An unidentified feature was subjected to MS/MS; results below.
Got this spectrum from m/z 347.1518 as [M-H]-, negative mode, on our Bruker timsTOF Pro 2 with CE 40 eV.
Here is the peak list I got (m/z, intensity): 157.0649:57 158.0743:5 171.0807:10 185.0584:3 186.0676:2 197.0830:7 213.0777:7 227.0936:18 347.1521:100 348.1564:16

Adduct [M-H]- -> M = 347.1518 + 1.0073 = 348.1591 Da
Taking C20H20N4O2 from the 61 candidates at 10 ppm (+1.3 ppm error, RDBE 13).
Annotated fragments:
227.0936 C12H11N4O-, loss of C8H8O
213.0777 C11H9N4O-, loss of C9H10O
197.0830 C11H9N4-, loss of C9H10O2
158.0743 C9H8N3-, loss of C11H11NO2
157.0649 C11H9O-, loss of C9H10N4O
Q: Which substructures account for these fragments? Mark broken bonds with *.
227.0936 *CCN(*)C(=O)c1ccc(-c2nnc(C)[nH]2)cc1
213.0777 *CN(*)C(=O)c1ccc(-c2nnc(C)[nH]2)cc1
158.0743 *c1ccc(-c2nnc(C)[nH]2)cc1
Identified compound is 4-[4-(5-methyl-4H-1,2,4-triazol-3-yl)benzoyl]-3-phenylmorpholine; C20H20N4O2; Cc1nnc(-c2ccc(C(=O)N3CCOCC3c3ccccc3)cc2)[nH]1
